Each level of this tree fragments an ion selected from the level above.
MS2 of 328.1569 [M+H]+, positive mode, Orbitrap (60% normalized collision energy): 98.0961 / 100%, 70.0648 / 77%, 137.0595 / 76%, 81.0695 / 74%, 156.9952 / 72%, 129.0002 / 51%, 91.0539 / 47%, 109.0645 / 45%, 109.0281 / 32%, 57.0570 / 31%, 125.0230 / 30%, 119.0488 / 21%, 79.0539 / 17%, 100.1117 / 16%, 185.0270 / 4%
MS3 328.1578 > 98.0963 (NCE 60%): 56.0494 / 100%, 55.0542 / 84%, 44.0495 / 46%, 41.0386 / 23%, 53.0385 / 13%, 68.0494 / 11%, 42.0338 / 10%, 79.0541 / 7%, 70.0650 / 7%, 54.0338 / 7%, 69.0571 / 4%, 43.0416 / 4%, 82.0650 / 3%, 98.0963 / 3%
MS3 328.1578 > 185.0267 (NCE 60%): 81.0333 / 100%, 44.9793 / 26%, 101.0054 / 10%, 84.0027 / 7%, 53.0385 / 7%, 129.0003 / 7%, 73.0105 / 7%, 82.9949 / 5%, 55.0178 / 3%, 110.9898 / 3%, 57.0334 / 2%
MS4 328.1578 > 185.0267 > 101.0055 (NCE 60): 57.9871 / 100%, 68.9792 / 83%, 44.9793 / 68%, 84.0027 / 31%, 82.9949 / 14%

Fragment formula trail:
C16H26NO4S+ -(C10H14O4S)-> C6H12N+
C16H26NO4S+ -(C8H17NO)-> C8H9O3S+
FORMULA: C16H25NO4S
SMILES: CCOc1ccc(OCC)c(S(=O)(=O)N2CCCCCC2)c1
